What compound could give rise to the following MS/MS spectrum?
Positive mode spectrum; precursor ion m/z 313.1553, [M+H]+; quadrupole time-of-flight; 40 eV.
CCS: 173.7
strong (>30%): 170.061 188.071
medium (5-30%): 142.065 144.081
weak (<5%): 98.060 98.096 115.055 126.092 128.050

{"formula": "C18H20N2O3", "smiles": "CCN1CC(COC(=O)c2ccc3nc(C)ccc3c2)CC1=O"}
